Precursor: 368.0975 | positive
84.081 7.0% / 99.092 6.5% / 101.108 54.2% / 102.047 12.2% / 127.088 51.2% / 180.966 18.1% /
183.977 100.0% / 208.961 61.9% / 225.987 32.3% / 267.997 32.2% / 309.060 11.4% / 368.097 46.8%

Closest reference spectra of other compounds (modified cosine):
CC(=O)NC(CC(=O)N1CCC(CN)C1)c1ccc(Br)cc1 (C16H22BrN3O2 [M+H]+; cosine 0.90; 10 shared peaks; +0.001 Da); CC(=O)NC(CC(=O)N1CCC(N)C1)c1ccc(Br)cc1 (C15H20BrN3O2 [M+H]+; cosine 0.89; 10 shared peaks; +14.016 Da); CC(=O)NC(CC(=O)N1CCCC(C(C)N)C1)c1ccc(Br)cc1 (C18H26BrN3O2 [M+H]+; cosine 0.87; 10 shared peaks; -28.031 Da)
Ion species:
[M+H]+
Proposed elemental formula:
C16H22BrN3O2
Top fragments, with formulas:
225.987 C9H9BrNO+, 208.961 C9H6BrO+, 183.977 C7H7BrN+, 127.088 C6H11N2O+, 101.108 C5H13N2+
Structure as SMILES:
O=C(C)NC(CC(=O)N1CCNCC1C)c1ccc(Br)cc1
Instrument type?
Bruker timsTOF Pro 2
Energy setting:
stepped 20/40/60 eV
CCS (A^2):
183.3
